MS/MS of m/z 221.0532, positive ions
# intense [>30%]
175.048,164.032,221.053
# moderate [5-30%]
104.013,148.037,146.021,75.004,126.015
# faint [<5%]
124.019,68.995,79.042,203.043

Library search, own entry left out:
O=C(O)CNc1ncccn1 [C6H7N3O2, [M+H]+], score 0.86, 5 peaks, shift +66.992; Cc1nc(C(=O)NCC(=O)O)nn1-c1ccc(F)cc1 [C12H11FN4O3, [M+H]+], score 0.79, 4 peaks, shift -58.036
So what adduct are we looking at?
[M+H]+
Based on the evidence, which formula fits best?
C8H7F3N2O2
Which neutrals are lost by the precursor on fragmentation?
CH2O2 (formic acid (or H2O + CO)) to 175.048; C2H5NO2 (glycine) to 146.021
Structural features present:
carboxylic acid; pyridine; trifluoromethyl
Putative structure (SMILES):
O=C(O)CNc1ccc(C(F)(F)F)cn1
Instrument:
Orbitrap ID-X, MSn scans merged into one pseudo-MS2
Energy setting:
NCE 15/20/30/40/60 merged
